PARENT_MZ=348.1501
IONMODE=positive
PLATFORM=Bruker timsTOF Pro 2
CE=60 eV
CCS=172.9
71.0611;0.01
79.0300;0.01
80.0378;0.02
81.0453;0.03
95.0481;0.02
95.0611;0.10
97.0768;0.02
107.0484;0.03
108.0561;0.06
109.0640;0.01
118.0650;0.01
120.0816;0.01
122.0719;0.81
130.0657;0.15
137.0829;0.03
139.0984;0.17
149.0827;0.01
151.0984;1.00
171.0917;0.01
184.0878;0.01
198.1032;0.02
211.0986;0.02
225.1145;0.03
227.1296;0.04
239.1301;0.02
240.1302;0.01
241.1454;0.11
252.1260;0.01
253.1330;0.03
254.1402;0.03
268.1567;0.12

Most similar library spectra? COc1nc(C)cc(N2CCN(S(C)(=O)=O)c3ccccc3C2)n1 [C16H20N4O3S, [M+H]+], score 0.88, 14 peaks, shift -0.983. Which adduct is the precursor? [M+H]+. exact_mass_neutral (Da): 347.1416. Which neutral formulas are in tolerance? C10H23F2N5O4S (-3.0 ppm), C16H21N5O2S (+3.5 ppm), C11H26ClN3O7 (-8.9 ppm), C15H26Cl2F3N (+9.7 ppm); 63 CHNOPSFCl formulas within 10 ppm. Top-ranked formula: C16H21N5O2S. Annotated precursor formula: C16H22N5O2S+. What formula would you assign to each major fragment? 268.1567 C15H18N5+, 151.0984 C7H11N4+, 139.0984 C6H11N4+, 130.0657 C9H8N+, 122.0719 C6H8N3+. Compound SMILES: CN(C)c1nccc(N2CCN(S(C)(=O)=O)c3ccccc3C2)n1.
